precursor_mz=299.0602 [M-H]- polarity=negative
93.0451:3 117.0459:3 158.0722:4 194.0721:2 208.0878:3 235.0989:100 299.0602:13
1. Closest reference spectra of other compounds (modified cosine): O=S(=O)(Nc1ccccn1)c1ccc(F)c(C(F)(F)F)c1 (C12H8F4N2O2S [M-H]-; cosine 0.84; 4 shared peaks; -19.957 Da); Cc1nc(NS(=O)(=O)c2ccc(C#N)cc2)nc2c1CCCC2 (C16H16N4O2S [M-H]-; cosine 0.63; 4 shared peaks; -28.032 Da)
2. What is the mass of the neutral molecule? 300.0681
3. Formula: C14H12N4O2S
4. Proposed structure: O=S(=O)(Nc1ccccn1)c1ccc(-n2cccn2)cc1
5. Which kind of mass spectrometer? Orbitrap ID-X, MSn scans merged into one pseudo-MS2
6. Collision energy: stepped or merged NCE 20/30/40/60
